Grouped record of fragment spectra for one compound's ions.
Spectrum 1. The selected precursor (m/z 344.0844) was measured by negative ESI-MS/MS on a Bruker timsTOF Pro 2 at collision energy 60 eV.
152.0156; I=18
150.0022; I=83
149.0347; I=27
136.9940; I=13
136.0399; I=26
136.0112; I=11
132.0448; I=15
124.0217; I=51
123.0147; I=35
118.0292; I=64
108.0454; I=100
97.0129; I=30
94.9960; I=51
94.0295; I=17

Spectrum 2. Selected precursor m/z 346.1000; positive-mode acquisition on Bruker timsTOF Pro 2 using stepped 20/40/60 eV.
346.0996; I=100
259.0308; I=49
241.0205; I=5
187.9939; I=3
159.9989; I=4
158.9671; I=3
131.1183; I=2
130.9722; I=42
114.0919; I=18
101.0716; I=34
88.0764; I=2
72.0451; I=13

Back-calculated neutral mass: 345.0917 from 344.0844 as [M-H]-, 345.0927 from 346.1000 as [M+H]+.
1. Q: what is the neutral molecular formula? C14H20ClN3O3S
2. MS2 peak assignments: from the [M-H]- precursor, 150.0022 C7H4NOS-; 124.0217 C6H6NS-; 123.0147 C6H5NS-; 108.0454 C6H6NO-; 94.9960 C5H3S-
3. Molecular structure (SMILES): O=C(CNC(=O)Cc1ccc(Cl)s1)NCCN1CCOCC1
